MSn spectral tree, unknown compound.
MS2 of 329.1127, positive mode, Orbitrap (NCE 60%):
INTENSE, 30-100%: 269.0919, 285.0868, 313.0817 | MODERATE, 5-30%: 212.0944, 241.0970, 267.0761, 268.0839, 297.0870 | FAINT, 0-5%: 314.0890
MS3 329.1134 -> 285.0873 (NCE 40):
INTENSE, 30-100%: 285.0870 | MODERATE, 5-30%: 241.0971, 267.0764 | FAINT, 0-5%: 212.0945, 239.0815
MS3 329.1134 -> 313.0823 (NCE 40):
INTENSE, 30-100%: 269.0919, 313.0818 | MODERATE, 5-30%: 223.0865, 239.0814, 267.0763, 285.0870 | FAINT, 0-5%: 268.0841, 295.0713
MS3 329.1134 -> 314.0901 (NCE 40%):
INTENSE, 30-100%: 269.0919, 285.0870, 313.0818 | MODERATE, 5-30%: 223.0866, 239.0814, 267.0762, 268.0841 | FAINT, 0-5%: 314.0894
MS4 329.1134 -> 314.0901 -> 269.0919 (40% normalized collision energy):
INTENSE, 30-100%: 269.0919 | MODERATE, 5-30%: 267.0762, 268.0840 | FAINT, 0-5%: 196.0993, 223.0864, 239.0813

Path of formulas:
C17H17N2O5+ -(C2H4O)-> C15H13N2O4+
C17H17N2O5+ -(CH4)-> C16H13N2O5+
C17H17N2O5+ -(CH3)-> C16H14N2O5+ -(CHO2)-> C15H13N2O3+
Adduct: [M+H]+
Formula: C17H16N2O5
Class: Naphthyridines
Smiles: COc1cc2nc(O)c3c(C)nc(C)c(C(=O)O)c3c2cc1OC
